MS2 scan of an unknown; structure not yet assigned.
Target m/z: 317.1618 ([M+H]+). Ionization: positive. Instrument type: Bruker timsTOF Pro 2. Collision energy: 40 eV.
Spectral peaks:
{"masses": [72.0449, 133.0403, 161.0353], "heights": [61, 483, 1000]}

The [M+H]+ assignment implies a neutral mass of 317.1618 - 1.0073 = 316.1545 Da.
Even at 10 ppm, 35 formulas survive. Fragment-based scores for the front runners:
C13H21FN4O4 -0.5 ppm, 100%
C9H20N10OS +0.9 ppm, 100%
C16H20N4O3 +3.1 ppm, 100%
Parsimony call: C16H20N4O3 (+3.1 ppm, RDBE 9) beats C13H21FN4O4, which covers the fragments equally but needs more heteroatom kinds.
Assigned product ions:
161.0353 C8H5N2O2+, loss of C8H16N2O
133.0403 C7H5N2O+, loss of C9H16N2O2
72.0449 C3H6NO+, loss of C13H15N3O2
Which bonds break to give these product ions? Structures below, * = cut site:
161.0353 *c1nc(-c2ccc(O)cc2)no1
72.0449 *C(=O)N(C)C
The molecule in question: 4-[3-(4-hydroxyphenyl)-1,2,4-oxadiazol-5-yl]-N,N-dimethylpiperidine-1-carboxamide (C16H20N4O3), SMILES C(=O)(N(C)C)N1CCC(c2nc(-c3ccc(O)cc3)no2)CC1.
